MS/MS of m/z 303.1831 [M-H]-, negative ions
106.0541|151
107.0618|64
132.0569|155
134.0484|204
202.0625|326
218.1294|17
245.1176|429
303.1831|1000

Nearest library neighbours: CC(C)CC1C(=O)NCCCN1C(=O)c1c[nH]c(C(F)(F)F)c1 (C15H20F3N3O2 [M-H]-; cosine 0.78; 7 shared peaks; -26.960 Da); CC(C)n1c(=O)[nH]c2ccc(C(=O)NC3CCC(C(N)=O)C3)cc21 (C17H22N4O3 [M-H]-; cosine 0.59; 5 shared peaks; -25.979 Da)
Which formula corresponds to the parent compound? C16H24N4O2
Functional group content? amide; lactam; imidazole
Predicted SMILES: CC(C)CC1C(=O)NCCCN1C(=O)c1c[nH]c(C2CC2)n1
Instrument: Bruker timsTOF Pro 2
Energy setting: stepped 20/40/60 eV
CCS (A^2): 177.0
